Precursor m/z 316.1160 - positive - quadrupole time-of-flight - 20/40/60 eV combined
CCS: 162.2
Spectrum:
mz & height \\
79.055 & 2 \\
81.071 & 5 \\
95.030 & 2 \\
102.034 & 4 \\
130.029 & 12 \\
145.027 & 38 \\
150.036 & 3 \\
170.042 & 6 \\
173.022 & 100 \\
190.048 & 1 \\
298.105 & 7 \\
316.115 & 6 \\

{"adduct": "[M+H]+", "neutral_mass": "315.1082", "precursor_ion": "C15H17F3NO3+", "fragments": "298.105 C15H15F3NO2+; 173.022 C8H4F3O+; 145.027 C7H4F3+; 130.029 C8H4NO+; 81.071 C6H9+", "neutral_losses": "H2O (water) to 298.105", "formula": "C15H16F3NO3", "rdbe": "7", "groups": "carboxylic acid, amide, benzene ring, trifluoromethyl", "smiles": "O=C(NC1CCC(C(=O)O)CC1)c1ccccc1C(F)(F)F"}
